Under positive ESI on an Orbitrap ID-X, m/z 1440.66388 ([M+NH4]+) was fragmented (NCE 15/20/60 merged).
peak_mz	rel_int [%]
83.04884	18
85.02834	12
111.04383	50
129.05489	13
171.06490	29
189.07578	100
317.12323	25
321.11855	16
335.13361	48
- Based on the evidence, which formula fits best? C66H102O33
- Compute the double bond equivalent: 16
- Compound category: Prenol lipids / Terpene glycosides
- Natural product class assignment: Terpenoids / Triterpenoids / Oleanane triterpenoids
- SMILES: CC(=O)OC1C(C)OC(OC(=O)C23CCC(C)(C)CC2C2=CCC4C5(C)CCC(OC6OC(C(=O)O)C(O)C(O)C6OC6OC(CO)C(O)C(O)C6O)C(C)(C=O)C5CCC4(C)C2(C)CC3O)C(OC2OC(C)C(OC3OCC(O)C(O)C3O)C(O)C2O)C1OC1OC(CO)C(O)C1O
- Source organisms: Gypsophila vaccaria
